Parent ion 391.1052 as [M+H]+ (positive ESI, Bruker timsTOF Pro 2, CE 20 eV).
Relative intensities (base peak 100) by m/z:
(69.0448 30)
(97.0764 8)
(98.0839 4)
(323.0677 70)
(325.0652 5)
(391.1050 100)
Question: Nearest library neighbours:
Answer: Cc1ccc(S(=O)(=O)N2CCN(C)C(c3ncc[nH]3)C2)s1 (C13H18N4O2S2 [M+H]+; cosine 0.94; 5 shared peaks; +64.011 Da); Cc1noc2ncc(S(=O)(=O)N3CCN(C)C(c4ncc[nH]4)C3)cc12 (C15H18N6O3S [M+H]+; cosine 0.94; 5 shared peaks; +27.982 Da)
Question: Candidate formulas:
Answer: C15H17F3N4O3S (+1.5 ppm), C18H11FN8O2 (-2.5 ppm), C22H18ClF3O (-4.9 ppm), C9H18Cl2F2N10O (-7.9 ppm); 176 CHNOPSFCl formulas within 10 ppm
Question: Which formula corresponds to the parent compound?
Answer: C15H17F3N4O3S
Question: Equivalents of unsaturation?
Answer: 8
Question: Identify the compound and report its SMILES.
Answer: CN1CCN(S(=O)(=O)c2ccccc2OC(F)(F)F)CC1c1ncc[nH]1
